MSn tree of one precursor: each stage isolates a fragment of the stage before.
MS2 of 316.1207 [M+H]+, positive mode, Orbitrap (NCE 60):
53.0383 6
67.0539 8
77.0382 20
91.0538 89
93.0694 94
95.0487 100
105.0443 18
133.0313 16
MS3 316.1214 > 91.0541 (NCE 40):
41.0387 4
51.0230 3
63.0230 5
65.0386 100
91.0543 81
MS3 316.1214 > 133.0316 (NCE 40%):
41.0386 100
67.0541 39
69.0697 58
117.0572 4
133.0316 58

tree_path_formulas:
C14H22NO5S+ -(C7H15NO5S)-> C7H7+
C14H22NO5S+ -(C9H13NO3)-> C5H9O2S+
formula: C14H21NO5S
name: 2-{[(1,1-dioxo-1lambda6-thiolan-3-yl)methyl]carbamoyl}spiro[3.3]heptane-2-carboxylic acid
smiles: C(NC(=O)C1(C(=O)O)CC2(CCC2)C1)C1CCS(=O)(=O)C1
